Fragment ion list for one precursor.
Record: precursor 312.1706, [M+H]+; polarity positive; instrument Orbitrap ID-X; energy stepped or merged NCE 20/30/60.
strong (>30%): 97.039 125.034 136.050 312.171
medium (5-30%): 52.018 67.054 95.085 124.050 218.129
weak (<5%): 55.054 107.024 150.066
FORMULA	C18H21N3O2
SMILES	O=C(c1cnccn1)N1CCC(CCOc2ccccc2)CC1
NAME	2-[4-(2-PHENOXYETHYL)PIPERIDINE-1-CARBONYL]PYRAZINE
